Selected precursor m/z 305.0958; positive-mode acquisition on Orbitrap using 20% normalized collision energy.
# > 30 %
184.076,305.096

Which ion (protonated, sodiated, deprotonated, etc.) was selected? [M+H]+. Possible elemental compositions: C13H10F2N6O (+0.4 ppm), C9H15F3N2O6 (+1.0 ppm), C15H16N2O3S (+1.2 ppm), C10H23Cl2N2O2P (+3.6 ppm), C14H21ClO3S (-4.8 ppm); 31 CHNOPSFCl formulas within 5 ppm. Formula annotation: C15H16N2O3S. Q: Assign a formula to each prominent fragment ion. 184.076 C12H10NO+. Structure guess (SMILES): O=S(=O)(NCc1cccnc1Oc1ccccc1)C1CC1. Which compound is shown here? N-[(2-PHENOXYPYRIDIN-3-YL)METHYL]CYCLOPROPANESULFONAMIDE.
